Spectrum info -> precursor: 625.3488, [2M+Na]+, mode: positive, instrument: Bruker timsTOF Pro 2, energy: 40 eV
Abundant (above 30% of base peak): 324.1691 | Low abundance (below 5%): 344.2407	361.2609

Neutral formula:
C17H23N3O2
Annotated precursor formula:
C34H46N6NaO4+
Product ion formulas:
324.1691 C17H23N3NaO2+
